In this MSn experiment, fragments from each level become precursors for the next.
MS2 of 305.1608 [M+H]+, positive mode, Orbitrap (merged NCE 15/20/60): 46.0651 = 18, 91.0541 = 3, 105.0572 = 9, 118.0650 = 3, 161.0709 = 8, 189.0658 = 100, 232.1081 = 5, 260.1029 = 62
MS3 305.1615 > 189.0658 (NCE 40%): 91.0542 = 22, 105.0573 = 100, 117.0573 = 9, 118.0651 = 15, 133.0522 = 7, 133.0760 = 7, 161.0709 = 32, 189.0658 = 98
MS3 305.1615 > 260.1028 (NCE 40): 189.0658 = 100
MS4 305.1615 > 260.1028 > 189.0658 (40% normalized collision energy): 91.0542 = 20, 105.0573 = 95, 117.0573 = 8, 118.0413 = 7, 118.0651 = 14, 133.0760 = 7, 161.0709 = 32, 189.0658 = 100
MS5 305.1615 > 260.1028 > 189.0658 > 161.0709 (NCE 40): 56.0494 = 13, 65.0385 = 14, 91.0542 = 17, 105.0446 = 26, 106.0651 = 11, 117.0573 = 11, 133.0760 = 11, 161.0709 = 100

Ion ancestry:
C15H21N4O3+ -(C5H12N2O)-> C10H9N2O2+
C15H21N4O3+ -(C2H7N)-> C13H14N3O3+ -(C3H5NO)-> C10H9N2O2+ -(CO)-> C9H9N2O+
{"formula": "C15H20N4O3", "smiles": "c1cc(N2CCNC2=O)ccc1C(=O)NC(C)C(=O)N(C)C"}
